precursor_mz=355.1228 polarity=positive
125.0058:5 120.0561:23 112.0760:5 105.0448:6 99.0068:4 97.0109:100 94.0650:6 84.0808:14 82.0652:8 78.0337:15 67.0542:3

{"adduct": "[M+H]+", "neutral_mass": "354.1150", "formula": "C18H18N4O2S", "precursor_ion": "C18H19N4O2S+", "fragments": "120.0561 C6H6N3+; 97.0109 C5H5S+; 78.0337 C5H4N+", "smiles": "O=C(Cc1cccs1)N1CCC(c2nc(-c3ccccn3)no2)CC1", "instrument": "Bruker timsTOF Pro 2", "collision_energy": "60 eV", "ccs": "169.6"}
